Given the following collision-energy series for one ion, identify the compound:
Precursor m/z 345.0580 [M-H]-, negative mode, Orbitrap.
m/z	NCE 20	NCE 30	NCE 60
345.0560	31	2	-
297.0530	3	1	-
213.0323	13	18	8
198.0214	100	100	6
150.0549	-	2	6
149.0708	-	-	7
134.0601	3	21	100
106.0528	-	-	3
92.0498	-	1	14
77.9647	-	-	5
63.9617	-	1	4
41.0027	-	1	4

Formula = C13H18N2O5S2
Smiles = O=S(=O)(NC(CCSC)C(=O)O)c1ccc(NC(C)=O)cc1
